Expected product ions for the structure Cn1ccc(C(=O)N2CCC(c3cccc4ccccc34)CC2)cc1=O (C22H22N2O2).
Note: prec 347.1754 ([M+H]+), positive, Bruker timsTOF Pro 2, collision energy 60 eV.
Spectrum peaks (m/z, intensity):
Large (>30%): 80.0495	108.0447	110.0605 | Medium (5-30%): 78.0340	82.0652	94.0655	109.0525	123.0680	124.0757	136.0401	138.0554	141.0699	152.0629	153.0690	165.0700	167.0857
